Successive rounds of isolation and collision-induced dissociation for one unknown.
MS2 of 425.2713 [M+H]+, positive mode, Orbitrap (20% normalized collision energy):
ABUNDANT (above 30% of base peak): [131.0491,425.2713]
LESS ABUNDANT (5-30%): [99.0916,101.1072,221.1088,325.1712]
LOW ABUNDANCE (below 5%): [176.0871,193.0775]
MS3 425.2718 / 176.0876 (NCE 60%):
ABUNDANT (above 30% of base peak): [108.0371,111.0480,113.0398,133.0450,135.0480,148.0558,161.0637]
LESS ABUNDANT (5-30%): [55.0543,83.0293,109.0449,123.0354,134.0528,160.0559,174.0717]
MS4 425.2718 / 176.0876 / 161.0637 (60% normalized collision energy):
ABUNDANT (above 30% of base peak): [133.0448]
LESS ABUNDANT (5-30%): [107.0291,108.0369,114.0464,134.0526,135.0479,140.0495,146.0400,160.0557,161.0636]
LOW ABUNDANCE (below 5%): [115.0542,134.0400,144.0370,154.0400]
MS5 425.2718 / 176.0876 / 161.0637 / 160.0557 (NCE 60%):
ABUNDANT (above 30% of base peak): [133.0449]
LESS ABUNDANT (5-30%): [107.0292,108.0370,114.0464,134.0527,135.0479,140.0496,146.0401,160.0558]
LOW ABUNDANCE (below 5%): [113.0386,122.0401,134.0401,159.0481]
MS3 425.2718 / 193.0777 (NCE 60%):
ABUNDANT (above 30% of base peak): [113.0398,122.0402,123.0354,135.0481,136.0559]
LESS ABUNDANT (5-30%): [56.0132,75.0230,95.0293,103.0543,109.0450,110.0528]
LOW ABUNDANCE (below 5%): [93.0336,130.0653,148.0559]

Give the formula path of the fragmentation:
C25H34FN4O+, minus C14H23N3O gives C11H11FN+, minus CH3 gives C10H8FN+, minus H gives C10H7FN+
C25H34FN4O+, minus C15H24N2 gives C10H10FN2O+
Question: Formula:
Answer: C25H33FN4O
Question: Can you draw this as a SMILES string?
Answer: CC1CN(Cc2ccc(CC(=O)N3CCC(Nc4cccc(F)c4)CC3)cc2)CCN1
Question: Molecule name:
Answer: Camicinal
